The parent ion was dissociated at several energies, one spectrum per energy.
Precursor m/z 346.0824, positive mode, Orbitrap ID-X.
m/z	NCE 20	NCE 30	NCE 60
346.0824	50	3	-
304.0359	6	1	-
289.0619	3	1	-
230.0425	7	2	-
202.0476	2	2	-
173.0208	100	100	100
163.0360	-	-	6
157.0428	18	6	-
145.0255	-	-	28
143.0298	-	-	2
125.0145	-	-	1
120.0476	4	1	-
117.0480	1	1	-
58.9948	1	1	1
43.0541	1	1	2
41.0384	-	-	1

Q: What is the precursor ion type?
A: [M+H]+
Q: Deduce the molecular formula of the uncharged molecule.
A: C14H14F3N3O2S
Q: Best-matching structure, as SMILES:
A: CCCSc1nnc(CNC(=O)c2cccc(C(F)(F)F)c2)o1
